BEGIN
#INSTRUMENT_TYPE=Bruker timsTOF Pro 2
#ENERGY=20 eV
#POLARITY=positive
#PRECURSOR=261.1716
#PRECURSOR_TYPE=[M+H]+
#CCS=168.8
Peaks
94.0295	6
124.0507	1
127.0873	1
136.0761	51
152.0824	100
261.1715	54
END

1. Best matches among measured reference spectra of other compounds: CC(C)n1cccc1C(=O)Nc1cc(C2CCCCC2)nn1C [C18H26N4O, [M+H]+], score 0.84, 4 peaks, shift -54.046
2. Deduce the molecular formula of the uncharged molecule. C14H20N4O
3. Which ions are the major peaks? 152.0824 C7H10N3O+, 136.0761 C8H10NO+, 94.0295 C5H4NO+
4. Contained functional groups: amide; pyrazole
5. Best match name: N-(3-ethyl-1-methyl-1H-pyrazol-5-yl)-1-(propan-2-yl)-1H-pyrrole-2-carboxamide
6. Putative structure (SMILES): CCc1cc(NC(=O)c2cccn2C(C)C)n(C)n1
